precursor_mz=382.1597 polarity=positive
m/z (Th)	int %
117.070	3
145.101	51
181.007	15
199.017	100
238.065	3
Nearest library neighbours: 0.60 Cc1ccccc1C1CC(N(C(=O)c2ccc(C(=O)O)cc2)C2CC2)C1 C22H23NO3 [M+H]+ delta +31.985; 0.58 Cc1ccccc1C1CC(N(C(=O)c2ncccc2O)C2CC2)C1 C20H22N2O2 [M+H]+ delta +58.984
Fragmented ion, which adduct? [M+H]+
Which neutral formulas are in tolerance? C10H26ClF2N7O2S (-0.3 ppm), C21H23N3O2S (+3.5 ppm), C13H19N9O5 (+4.0 ppm), C11H21F2N9O2S (+4.5 ppm); 46 CHNOPSFCl formulas within 5 ppm
Which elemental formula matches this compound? C21H23N3O2S
Peak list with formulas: 181.007 C7H5N2O2S+; 145.101 C11H13+
SMILES: Cc1ccccc1C1CC(N(C(=O)c2cnc3n(c2=O)CCS3)C2CC2)C1
Any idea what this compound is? N-cyclopropyl-N-[3-(2-methylphenyl)cyclobutyl]-5-oxo-2H,3H,5H-[1,3]thiazolo[3,2-a]pyrimidine-6-carboxamide
MS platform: Orbitrap ID-X
CE: NCE 30
